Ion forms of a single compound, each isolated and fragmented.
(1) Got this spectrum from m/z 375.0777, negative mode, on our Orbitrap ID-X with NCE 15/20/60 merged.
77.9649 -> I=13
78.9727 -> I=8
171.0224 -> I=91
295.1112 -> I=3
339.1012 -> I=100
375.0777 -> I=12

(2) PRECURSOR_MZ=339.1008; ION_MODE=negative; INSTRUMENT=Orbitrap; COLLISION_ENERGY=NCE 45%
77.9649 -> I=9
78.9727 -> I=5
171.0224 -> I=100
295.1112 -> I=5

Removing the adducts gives 340.1083 from 375.0777 as [M+Cl]-; 340.1081 from 339.1008 as [M-H]-.
Provide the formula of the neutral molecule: C15H20N2O5S. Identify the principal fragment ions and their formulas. from the [M+Cl]- precursor, 339.1012 C15H19N2O5S-; 295.1112 C14H19N2O3S-; 78.9727 HNO2S-; 77.9649 NO2S-. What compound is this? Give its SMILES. CC1(C)CC(CCC(=O)Nc2ccc(S(N)(=O)=O)cc2)C(=O)O1.
